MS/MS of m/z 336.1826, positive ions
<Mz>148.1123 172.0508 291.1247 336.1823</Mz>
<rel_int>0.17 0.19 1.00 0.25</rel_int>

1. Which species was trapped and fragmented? [M+H]+
2. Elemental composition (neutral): C19H21N5O
3. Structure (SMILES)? CN(C)CC(NC(=O)c1ccc(-c2ncn[nH]2)cc1)c1ccccc1
4. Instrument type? Bruker timsTOF Pro 2
5. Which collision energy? 20 eV
6. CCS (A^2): 190.5
